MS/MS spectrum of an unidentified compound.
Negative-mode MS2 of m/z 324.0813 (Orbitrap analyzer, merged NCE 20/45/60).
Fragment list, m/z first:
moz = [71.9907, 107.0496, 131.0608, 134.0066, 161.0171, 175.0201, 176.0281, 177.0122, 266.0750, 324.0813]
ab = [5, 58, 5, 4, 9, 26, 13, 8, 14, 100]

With [M-H]- as the ion type, we get M = 324.0813 + 1.0073 = 325.0886.
5 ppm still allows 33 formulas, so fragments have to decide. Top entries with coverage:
C17H15N3O2S +0.2 ppm, 100%
C14H16FN3O3S -3.3 ppm, 100%
C12H15F4N3OS +4.2 ppm, 100%
Result: C17H15N3O2S (+0.2 ppm, RDBE 12). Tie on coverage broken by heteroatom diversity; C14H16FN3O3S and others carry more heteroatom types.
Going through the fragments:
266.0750 C15H12N3S-, loss of C2H2O2
176.0281 C8H6N3S-, loss of C9H8O2
161.0171 C8H5N2S-, loss of C9H9NO2
107.0496 C7H7O-, loss of C10H7N3OS
Parts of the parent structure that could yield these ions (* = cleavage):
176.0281 *Nc1nc(-c2ccncc2)cs1
161.0171 *c1nc(-c2ccncc2)cs1
107.0496 *Oc1ccccc1C
With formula C17H15N3O2S, the structure that explains the spectrum is Cc1ccccc1OCC(=O)Nc1nc(-c2ccncc2)cs1.
